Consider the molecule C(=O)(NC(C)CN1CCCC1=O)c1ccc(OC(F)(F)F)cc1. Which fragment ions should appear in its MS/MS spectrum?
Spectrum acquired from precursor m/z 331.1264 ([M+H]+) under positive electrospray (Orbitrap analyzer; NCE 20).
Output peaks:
<pre>
125.1070 : 100 = C7H13N2+
126.0910 : 31 = C7H12NO+
189.0156 : 6 = C8H4F3O2+
246.0735 : 5 = C11H11F3NO2+
331.1264 : 14 = C15H18F3N2O3+
</pre>
